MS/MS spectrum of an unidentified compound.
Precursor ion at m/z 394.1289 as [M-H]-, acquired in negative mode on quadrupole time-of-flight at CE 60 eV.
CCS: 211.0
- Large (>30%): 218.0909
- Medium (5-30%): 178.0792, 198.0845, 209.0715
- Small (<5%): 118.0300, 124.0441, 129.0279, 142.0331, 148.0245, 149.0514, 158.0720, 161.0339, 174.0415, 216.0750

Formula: C18H17F4N5O
Smiles: N#Cc1ccc(CNC(=O)N2CCCC(c3ncc(C(F)(F)F)[nH]3)C2)cc1F
Name: N-[(4-cyano-3-fluorophenyl)methyl]-3-[5-(trifluoromethyl)-1H-imidazol-2-yl]piperidine-1-carboxamide
